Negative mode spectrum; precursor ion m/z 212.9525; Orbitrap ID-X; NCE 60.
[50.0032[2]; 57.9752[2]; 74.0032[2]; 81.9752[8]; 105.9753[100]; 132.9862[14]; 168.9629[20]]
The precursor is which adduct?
[M-H]-
What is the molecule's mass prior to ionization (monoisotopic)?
213.9604
What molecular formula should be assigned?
C7H3ClN2O2S
Which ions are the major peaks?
168.9629 C6H2ClN2S-, 132.9862 C6HN2S-
Proposed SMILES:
n1cnc2sc(C(=O)O)cc2c1Cl
Identify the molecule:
4-CHLOROTHIENO[2,3-D]PYRIMIDINE-6-CARBOXYLIC ACID
